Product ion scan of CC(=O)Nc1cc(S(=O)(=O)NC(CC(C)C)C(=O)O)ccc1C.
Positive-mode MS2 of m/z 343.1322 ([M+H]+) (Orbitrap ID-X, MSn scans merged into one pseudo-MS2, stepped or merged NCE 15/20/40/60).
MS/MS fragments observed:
**over 30%** 79.054 106.065 107.049 148.076 166.086 297.127
**5 to 30%** 77.038 95.049 138.037 154.032 180.048 196.043
